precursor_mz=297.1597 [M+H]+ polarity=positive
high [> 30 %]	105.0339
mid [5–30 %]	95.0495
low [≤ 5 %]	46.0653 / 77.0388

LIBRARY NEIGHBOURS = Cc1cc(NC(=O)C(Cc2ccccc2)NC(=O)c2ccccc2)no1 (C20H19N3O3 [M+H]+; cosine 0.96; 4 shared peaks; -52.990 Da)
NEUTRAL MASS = 296.1525
CANDIDATE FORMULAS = C18H20N2O2 (-0.2 ppm), C8H18F2N8O2 (+1.2 ppm), C13H20F4N2O (+4.2 ppm); 12 CHNOPSFCl formulas within 5 ppm
FORMULA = C18H20N2O2
FRAGMENTS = 105.0339 C7H5O+, 77.0388 C6H5+, 46.0653 C2H8N+
DIAGNOSTIC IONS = 105.0339 = benzoyl, 77.0388 = phenyl
GROUPS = amide; benzene ring
SMILES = CCNC(=O)C(Cc1ccccc1)NC(=O)c1ccccc1
INSTRUMENT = Orbitrap ID-X
COLLISION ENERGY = NCE 60%
